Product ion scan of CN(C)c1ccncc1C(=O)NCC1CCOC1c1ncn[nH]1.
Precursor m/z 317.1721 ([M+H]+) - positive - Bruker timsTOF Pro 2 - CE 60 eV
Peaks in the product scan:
++, 5-30%:
119.061	107.060	106.053	105.045	93.057	93.045	92.050	80.049	78.034
+++, 30-100%:
149.072	121.077	94.065
